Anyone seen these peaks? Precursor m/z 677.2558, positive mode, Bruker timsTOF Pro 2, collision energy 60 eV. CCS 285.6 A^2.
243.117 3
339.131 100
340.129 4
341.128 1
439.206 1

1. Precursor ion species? [2M+H]+
2. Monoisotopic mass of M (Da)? 338.1242
3. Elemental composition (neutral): C17H17F3N2O2
